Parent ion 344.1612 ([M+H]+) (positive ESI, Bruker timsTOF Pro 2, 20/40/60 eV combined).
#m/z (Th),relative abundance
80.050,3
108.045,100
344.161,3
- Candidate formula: C18H21N3O4
- rdbe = 10
- Write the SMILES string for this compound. COc1cc(OC)cc(N2CCC(NC(=O)c3cc[nH]c3C)C2=O)c1
